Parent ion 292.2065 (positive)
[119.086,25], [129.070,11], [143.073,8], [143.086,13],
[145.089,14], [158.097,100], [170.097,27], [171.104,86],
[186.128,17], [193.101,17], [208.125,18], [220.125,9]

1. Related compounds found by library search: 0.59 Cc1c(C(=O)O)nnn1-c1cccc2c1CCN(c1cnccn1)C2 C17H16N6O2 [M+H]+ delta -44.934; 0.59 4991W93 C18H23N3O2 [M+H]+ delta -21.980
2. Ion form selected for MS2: [M+H-H2O]+
3. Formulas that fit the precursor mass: C21H27NO (+1.7 ppm), C18H28FNO2 (-2.0 ppm), C11H25F2N7O (+3.0 ppm), C13H31N3O3S (+3.8 ppm), C11H28FN7S (-4.2 ppm); 6 CHNOPSFCl formulas within 5 ppm
4. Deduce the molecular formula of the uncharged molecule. C21H27NO
5. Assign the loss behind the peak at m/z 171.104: C9H13
6. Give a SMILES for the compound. Cc1cc(C)cc(C(O)(c2cc(C)cc(C)c2)C2CCCN2)c1
7. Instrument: Orbitrap ID-X
8. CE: 60% (normalized)
